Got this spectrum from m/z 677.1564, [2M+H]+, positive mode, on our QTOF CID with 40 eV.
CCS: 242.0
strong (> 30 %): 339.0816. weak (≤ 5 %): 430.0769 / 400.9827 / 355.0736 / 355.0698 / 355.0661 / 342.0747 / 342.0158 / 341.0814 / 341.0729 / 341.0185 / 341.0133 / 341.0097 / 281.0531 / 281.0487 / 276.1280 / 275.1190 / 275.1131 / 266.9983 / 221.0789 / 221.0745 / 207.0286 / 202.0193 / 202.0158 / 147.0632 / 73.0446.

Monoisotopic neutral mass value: 338.0737
So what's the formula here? C15H15FN2O4S
Key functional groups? amide, sulfonamide, benzene ring, furan, aryl fluoride
Can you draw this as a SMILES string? CN(C)S(=O)(=O)c1cc(C(=O)N2CCc3ccc(F)cc32)co1
